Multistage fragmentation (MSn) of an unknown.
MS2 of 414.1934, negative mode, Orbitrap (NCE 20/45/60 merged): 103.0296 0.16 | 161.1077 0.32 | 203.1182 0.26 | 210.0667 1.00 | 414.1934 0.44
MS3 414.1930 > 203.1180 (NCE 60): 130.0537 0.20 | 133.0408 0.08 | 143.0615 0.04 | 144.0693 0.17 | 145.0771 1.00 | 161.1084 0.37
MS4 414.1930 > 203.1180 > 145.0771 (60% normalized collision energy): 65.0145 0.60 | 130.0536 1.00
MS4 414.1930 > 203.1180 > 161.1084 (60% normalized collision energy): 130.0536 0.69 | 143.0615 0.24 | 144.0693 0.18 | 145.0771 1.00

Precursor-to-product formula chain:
C24H24N5O2- -(C12H9N3O)-> C12H15N2O- -(C3H6O)-> C9H9N2-
C24H24N5O2- -(C12H9N3O)-> C12H15N2O- -(C2H2O)-> C10H13N2-
1. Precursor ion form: [M-H]-
2. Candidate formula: C24H25N5O2
3. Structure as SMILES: n1cccc(C(=O)Nc2ccc3c(c2)N(C(C)=O)CC3(C)C)c1NCc1ccncc1
